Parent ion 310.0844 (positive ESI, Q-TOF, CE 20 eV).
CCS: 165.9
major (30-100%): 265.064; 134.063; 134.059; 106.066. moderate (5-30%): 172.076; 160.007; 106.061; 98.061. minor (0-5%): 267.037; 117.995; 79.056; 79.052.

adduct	[M+H]+
neutral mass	309.0783
precursor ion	C13H16N3O4S+
fragments	265.064 C12H13N2O3S+, 134.059 C8H8NO+, 106.066 C7H8N+
neutral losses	CH3NO (formamide (or NH3 + CO)) to 265.064
formula	C13H15N3O4S
rdbe	8
groups	amide, sulfonamide, benzene ring
smiles	Cc1noc(C)c1S(=O)(=O)NC(C(N)=O)c1ccccc1
